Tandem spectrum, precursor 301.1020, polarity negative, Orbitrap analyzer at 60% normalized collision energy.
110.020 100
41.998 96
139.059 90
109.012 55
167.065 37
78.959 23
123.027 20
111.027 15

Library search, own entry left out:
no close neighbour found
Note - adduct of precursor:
[M-H]-
What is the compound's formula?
C16H18N2O2S
What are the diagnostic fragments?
41.998 = cyanate
What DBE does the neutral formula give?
9
Elucidated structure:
CCc1ccc(C(C)=NNC(=O)C(O)c2ccccc2)s1
